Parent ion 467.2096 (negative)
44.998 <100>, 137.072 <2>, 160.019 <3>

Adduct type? [M+HCOO]-
Neutral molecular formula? C24H27FN4O2
Predicted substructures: amide, alcohol, tertiary amine, benzene ring, pyrrolidine, pyrazole
What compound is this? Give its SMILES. C(C(=O)NCc1cn(Cc2ccccc2)nc1-c1ccccc1)N1CCC(F)(CO)C1
Which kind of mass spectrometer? Orbitrap ID-X
Energy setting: 60% (normalized)
